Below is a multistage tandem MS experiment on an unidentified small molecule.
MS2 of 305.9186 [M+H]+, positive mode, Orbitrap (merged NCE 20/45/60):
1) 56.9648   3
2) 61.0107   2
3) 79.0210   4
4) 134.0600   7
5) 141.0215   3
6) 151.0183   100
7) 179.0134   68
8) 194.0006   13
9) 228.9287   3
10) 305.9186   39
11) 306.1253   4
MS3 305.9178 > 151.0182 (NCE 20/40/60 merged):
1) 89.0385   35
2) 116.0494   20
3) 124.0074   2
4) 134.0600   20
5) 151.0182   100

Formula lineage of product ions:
C9H6ClINO+ -(CIO)-> C8H6ClN+
Anyone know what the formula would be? C9H5ClINO
Suggested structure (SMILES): n1cccc2c(Cl)cc(I)c(O)c12
Compound: clioquinol
